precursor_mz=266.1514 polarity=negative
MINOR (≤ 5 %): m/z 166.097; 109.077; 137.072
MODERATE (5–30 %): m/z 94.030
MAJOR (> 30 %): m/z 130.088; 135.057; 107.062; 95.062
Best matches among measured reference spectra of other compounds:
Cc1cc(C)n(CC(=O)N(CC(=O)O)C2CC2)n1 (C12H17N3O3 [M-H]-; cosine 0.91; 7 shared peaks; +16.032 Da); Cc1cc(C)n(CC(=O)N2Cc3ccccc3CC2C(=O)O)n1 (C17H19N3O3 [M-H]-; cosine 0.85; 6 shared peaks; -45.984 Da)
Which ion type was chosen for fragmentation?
[M-H]-
Molecular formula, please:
C13H21N3O3
Structure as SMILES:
n1(CC(=O)N(CC(=O)O)CC(C)C)nc(C)cc1C
Instrument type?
Bruker timsTOF Pro 2
Energy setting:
40 eV
CCS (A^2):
168.1
